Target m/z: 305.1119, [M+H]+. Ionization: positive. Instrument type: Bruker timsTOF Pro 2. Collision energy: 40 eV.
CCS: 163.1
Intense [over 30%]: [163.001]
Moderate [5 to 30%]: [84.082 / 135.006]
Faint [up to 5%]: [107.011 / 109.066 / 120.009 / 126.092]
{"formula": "C13H15F3N2O3", "smiles": "CC1(C)NC(=O)CCC1NC(=O)c1ccoc1C(F)(F)F"}
